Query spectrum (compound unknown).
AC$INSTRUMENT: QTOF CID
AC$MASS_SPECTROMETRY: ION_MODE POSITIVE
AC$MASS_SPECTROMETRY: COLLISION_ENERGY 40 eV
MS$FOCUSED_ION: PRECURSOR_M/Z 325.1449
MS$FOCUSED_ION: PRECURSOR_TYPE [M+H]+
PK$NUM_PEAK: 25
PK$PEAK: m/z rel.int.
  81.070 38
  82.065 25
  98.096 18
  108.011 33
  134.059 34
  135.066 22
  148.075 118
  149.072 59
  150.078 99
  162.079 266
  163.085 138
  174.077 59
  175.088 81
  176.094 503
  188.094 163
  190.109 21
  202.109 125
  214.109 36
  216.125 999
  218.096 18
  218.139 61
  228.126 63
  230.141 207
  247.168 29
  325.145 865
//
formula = C13H20N6O2S
smiles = Cn1ncc2c(N3CCCC(CNS(C)(=O)=O)C3)ncnc21
